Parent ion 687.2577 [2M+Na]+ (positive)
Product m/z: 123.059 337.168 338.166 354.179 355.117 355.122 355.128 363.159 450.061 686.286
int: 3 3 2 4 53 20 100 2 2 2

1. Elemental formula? C18H18F2N2O2
2. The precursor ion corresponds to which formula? C36H36F4N4NaO4+
3. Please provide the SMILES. CC(NC(=O)CNC(=O)Cc1cccc(F)c1)c1ccc(F)cc1
4. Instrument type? Bruker timsTOF Pro 2
5. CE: 20 eV
6. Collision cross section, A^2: 250.5
